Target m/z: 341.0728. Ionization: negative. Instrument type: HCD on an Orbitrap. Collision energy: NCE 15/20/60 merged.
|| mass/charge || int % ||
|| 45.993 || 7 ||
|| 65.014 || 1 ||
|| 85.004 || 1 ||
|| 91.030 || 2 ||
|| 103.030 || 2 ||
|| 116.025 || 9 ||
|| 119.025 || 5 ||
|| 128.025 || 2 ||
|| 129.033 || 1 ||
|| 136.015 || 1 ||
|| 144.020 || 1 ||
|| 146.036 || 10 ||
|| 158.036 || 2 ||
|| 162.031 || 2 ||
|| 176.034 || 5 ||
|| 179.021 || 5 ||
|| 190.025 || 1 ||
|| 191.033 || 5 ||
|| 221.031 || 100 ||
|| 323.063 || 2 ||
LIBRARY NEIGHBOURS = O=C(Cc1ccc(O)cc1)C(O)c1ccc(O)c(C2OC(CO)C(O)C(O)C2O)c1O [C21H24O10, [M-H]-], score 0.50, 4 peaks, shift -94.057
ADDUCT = [M-H]-
CANDIDATE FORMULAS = C16H12ClFN6 (+1.4 ppm), C13H13ClF2N6O (-1.9 ppm), C12H14N4O8 (-3.2 ppm), C16H14F4N2S (-3.8 ppm), C15H17Cl2FN4 (-4.0 ppm); 53 CHNOPSFCl formulas within 5 ppm
FORMULA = C12H14N4O8
FRAGMENTS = 221.031 C8H5N4O4-, 179.021 C6H3N4O3-, 146.036 C7H4N3O-, 116.025 C6H2N3-, 45.993 NO2-
NAME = 2-NBDG
SMILES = O=CC(Nc1ccc([N+](=O)[O-])c2nonc12)C(O)C(O)C(O)CO
